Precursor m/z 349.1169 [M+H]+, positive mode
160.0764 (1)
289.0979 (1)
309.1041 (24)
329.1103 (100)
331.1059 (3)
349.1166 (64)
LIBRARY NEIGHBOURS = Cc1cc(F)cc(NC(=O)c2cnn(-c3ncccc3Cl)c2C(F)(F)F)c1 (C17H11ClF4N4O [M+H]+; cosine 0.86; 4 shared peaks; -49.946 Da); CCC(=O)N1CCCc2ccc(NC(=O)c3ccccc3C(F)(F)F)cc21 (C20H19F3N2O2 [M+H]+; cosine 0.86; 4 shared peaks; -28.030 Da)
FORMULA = C18H15F3N2O2
PRECURSOR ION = C18H16F3N2O2+
FRAGMENTS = 331.1059 C18H14F3N2O+; 329.1103 C18H15F2N2O2+; 309.1041 C18H14FN2O2+
SMILES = c1cccc(C(=O)Nc2cccc(N3CCCC3=O)c2)c1C(F)(F)F
INSTRUMENT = Bruker timsTOF Pro 2
COLLISION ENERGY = 20 eV
CCS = 177.5
